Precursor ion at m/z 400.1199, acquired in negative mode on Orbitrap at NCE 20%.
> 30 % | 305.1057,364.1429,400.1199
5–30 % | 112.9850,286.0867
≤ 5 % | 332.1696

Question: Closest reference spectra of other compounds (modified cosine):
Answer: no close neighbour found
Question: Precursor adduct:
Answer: [M+Cl]-
Question: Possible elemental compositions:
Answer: C18H24ClN3O3 (-0.3 ppm), C9H17F6N9 (-1.7 ppm), C14H28ClF3NO2P (+1.8 ppm), C16H28FNO3S2 (+2.8 ppm), C18H27Cl2F2N (+4.5 ppm); 35 CHNOPSFCl formulas within 5 ppm
Question: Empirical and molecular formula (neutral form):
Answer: C18H24ClN3O3
Question: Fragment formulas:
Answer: 364.1429 C18H23ClN3O3-; 305.1057 C16H18ClN2O2-
Question: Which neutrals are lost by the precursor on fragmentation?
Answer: ClH (hydrogen chloride) to 364.1429
Question: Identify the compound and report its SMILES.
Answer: CNC(=O)C1(NC(=O)CC(NC(C)=O)c2ccc(Cl)cc2)CCCC1
